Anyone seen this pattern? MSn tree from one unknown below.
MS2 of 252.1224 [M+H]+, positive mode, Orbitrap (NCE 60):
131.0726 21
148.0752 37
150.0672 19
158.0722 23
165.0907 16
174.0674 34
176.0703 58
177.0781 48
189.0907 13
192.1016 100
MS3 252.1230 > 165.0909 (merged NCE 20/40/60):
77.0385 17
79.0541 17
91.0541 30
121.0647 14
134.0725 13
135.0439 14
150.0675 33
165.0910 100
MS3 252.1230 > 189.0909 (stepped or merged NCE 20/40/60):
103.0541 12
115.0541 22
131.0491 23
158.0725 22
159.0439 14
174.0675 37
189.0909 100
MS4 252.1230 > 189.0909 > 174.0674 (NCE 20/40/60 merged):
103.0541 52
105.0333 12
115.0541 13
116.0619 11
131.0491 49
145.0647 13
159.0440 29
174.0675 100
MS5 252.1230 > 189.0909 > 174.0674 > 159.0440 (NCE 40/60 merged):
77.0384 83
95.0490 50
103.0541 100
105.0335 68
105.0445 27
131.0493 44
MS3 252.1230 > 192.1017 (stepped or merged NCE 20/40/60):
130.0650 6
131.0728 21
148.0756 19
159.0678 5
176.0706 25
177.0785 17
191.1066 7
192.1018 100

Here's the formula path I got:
C13H18NO4+ -(C3H5NO2)-> C10H13O2+
C13H18NO4+ -(CH5NO2)-> C12H13O2+ -(CH3)-> C11H10O2+ -(CH3)-> C10H7O2+
C13H18NO4+ -(C2H4O2)-> C11H14NO2+
What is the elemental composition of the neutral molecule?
C13H17NO4
Canonical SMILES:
COc1cc2c(cc1OC)C(CC(=O)O)NCC2
